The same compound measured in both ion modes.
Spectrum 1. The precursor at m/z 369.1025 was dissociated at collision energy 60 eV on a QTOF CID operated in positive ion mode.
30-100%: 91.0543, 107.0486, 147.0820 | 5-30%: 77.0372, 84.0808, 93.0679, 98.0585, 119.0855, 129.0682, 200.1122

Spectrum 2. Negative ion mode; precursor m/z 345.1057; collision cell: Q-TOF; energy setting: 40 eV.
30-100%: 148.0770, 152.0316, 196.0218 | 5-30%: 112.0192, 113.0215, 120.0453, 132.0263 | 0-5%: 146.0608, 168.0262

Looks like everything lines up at 346.1133 from 369.1025 as [M+Na]+, 346.1130 from 345.1057 as [M-H]- neutral.
FORMULA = C18H16F2N2O3
FRAGMENTS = from the [M+Na]+ precursor, 119.0855 C9H11+; 107.0486 C7H7O+; 91.0543 C7H7+
NAME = 3,5-difluoro-N-[2-(8-hydroxy-1,2,3,4-tetrahydroquinolin-1-yl)-2-oxoethyl]benzamide
SMILES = O=C(NCC(=O)N1CCCc2cccc(O)c21)c1cc(F)cc(F)c1
